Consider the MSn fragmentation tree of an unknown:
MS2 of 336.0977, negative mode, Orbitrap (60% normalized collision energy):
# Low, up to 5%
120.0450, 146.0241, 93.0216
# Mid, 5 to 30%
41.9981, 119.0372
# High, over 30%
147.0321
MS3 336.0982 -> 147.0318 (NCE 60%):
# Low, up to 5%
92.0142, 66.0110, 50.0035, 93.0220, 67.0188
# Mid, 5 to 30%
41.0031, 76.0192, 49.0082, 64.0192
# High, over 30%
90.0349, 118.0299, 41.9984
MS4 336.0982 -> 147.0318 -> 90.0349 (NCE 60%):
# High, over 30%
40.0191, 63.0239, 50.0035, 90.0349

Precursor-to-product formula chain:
C18H14N3O4- -(C10H9N2O2)-> C8H5NO2- -(C2HO2)-> C6H4N-
1. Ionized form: [M-H]-
2. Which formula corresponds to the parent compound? C18H15N3O4
3. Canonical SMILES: CC(=O)c1cccc(NC(=O)Cn2nc(-c3ccco3)ccc2=O)c1
